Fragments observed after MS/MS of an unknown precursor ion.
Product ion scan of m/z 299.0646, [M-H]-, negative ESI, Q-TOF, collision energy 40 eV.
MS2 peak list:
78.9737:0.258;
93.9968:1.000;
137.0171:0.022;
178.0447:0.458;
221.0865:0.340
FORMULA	C11H16N4O2S2
SMILES	Cc1nc(NCCNS(C)(=O)=O)c2c(C)csc2n1
